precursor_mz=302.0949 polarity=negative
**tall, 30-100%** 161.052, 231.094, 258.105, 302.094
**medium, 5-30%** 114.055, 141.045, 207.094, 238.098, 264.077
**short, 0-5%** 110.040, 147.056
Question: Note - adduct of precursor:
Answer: [M-H]-
Question: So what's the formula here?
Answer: C15H14FN3O3
Question: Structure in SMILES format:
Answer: n1(-c2ccccc2F)cc(C(=O)N2CCCC2C(=O)O)cn1
Question: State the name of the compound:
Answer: (2S)-1-[1-(2-fluorophenyl)-1H-pyrazole-4-carbonyl]pyrrolidine-2-carboxylic acid
Question: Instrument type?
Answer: Bruker timsTOF Pro 2
Question: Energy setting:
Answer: 20 eV
Question: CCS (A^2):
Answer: 170.9
